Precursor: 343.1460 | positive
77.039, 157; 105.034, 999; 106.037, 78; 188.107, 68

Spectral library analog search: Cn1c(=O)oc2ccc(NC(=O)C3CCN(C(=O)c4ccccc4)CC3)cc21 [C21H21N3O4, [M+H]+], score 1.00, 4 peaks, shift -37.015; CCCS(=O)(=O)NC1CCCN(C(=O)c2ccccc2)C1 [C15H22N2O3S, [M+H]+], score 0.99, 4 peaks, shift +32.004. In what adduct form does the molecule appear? [M+H]+. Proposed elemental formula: C19H19FN2O3. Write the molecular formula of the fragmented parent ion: C19H20FN2O3+. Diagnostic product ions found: 105.034 = benzoyl; 77.039 = phenyl. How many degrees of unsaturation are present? 11. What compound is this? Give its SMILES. O=C(Nc1ccc(O)cc1F)C1CCCN(C(=O)c2ccccc2)C1. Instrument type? Bruker timsTOF Pro 2. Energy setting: 40 eV. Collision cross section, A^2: 181.7.
